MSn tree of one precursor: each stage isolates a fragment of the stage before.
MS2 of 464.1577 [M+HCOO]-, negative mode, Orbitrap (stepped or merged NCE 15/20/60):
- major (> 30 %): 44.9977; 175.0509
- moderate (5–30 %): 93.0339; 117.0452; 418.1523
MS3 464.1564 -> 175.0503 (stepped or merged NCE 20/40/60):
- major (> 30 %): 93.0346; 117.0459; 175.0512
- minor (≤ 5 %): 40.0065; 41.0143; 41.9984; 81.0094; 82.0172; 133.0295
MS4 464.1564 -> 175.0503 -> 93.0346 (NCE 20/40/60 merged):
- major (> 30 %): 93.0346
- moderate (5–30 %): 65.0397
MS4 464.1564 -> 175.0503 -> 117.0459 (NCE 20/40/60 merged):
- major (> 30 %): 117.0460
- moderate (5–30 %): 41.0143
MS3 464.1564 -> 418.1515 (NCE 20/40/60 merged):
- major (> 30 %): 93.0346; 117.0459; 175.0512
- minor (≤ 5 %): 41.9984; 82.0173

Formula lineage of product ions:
C23H22N5O6- -(C14H15N3O4)-> C9H7N2O2- -(C3H2N2O)-> C6H5O-
C23H22N5O6- -(C14H15N3O4)-> C9H7N2O2- -(C2H2O2)-> C7H5N2-
C23H22N5O6- -(CH2O2)-> C22H20N5O4-
- So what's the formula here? C22H21N5O4
- Output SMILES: CC(C)c1nc(-c2ccc(C(=O)NCc3noc(COc4ccccc4)n3)cc2)no1
- Compound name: N-{[5-(PHENOXYMETHYL)-1,2,4-OXADIAZOL-3-YL]METHYL}-4-[5-(PROPAN-2-YL)-1,2,4-OXADIAZOL-3-YL]BENZAMIDE
